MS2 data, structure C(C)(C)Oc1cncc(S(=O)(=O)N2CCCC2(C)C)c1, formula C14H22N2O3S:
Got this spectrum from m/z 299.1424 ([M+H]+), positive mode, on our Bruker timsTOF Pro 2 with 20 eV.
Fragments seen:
81.0699, 28 <C6H9+>; 98.0967, 435 <C6H12N+>; 160.0067, 34 <C5H6NO3S+>; 202.0533, 29 <C8H12NO3S+>; 257.0962, 831 <C11H17N2O3S+>; 259.0932, 54; 299.1432, 999 <C14H23N2O3S+>
